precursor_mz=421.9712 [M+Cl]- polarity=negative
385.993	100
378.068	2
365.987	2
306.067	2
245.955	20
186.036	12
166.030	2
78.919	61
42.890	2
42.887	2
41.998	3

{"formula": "C17H11BrFN3O2", "fragments": "385.993 C17H10BrFN3O2-; 245.955 C11H5BrNO-; 186.036 C11H5FNO-; 78.919 Br-", "class": "Organic oxygen compounds > Organooxygen compounds > Carbonyl compounds", "groups": "amide, ketone, benzene ring, pyridine, aryl fluoride, aryl bromide", "name": "ERK5-IN-2", "smiles": "O=C(Nc1cccnc1)c1cc(C(=O)c2c(F)cccc2Br)c[nH]1", "instrument": "Orbitrap ID-X, MSn scans merged into one pseudo-MS2", "collision_energy": "merged NCE 15/20/40/60"}
